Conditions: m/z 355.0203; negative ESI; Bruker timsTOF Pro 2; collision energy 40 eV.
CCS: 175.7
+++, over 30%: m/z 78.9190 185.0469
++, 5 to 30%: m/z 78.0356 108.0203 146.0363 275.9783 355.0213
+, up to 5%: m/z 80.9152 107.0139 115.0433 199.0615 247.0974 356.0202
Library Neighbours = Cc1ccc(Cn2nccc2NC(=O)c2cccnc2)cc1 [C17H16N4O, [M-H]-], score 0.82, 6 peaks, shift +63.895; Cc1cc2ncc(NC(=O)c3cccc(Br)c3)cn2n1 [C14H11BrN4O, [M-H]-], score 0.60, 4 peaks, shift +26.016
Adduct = [M-H]-
Neutral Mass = 356.0273
Formula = C16H13BrN4O
Precursor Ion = C16H12BrN4O-
Diagnostic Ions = 78.9190 = bromide
Groups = amide, benzene ring, pyridine, pyrazole, aryl bromide
Smiles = O=C(Nc1ccnn1Cc1cccc(Br)c1)c1cccnc1
